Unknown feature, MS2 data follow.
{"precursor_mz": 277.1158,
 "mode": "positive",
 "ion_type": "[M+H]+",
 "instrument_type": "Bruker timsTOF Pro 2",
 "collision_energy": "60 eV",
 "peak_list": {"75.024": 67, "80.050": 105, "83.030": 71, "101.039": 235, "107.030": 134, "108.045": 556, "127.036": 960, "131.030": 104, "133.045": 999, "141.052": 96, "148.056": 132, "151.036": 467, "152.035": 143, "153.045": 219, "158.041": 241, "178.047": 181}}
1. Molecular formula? C15H14F2N2O
2. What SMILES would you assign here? Cc1[nH]ccc1C(=O)N1CCc2c(F)ccc(F)c2C1
